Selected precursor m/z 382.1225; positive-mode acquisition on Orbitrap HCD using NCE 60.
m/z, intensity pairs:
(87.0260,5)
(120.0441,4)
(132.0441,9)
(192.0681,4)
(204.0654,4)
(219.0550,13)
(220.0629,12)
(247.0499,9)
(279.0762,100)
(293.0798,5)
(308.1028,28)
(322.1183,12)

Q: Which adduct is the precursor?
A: [M+H]+
Q: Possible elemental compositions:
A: C11H21FN7O3PS (+1.0 ppm), C20H19N3O3S (+1.3 ppm), C12H20F5N3O3S (+1.8 ppm), C14H22Cl2FN5O2 (+4.6 ppm); 65 CHNOPSFCl formulas within 5 ppm
Q: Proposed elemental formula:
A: C20H19N3O3S
Q: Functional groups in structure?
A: ester; methoxy; thioether; benzene ring; pyrimidine
Q: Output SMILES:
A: COC(=O)c1ccc2c(=O)n(-c3ccccc3)c(N3CCSCC3)nc2c1
